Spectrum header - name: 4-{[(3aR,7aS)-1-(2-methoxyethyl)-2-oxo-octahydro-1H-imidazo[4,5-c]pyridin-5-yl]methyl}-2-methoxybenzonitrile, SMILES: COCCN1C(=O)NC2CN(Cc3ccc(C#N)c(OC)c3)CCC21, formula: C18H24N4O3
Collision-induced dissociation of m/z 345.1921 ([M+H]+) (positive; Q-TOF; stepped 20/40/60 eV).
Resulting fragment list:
77.039 7 C6H5+
89.039 12 C7H5+
91.054 7 C7H7+
99.055 4 C4H7N2O+
116.050 14 C8H6N+
118.065 5 C8H8N+
146.061 100 C9H8NO+
166.098 4 C8H12N3O+
168.114 9 C8H14N3O+
227.118 11 C14H15N2O+
313.166 48 C17H21N4O2+
345.193 91 C18H25N4O3+
Collision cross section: 181.1
